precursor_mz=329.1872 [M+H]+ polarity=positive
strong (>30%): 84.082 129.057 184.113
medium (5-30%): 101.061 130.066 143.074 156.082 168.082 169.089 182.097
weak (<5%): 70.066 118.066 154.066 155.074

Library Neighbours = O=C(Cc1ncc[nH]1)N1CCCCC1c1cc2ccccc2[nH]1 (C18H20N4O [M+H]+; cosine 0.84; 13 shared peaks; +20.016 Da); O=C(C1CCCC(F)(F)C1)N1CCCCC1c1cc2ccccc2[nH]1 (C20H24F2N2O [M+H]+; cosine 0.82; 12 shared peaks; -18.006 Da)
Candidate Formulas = C17H29O4P (-1.3 ppm), C19H24N2O3 (+3.8 ppm), C9H28N8OS2 (-8.6 ppm); 37 CHNOPSFCl formulas within 10 ppm
Formula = C19H24N2O3
Fragments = 184.113 C13H14N+; 169.089 C12H11N+; 156.082 C11H10N+; 143.074 C10H9N+; 130.066 C9H8N+; 129.057 C6H9O3+; 101.061 C5H9O2+; 84.082 C5H10N+
Diagnostic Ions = 84.082 = tetrahydropyridinium (piperidine type)
Groups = ester; amide; methoxy; benzene ring; indole; piperidine
Smiles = C1CCCN(C(=O)C(C)CC(=O)OC)C1c1cc2ccccc2[nH]1
Name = methyl 4-[2-(1H-indol-2-yl)piperidin-1-yl]-3-methyl-4-oxobutanoate
Instrument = Bruker timsTOF Pro 2
Collision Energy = 40 eV
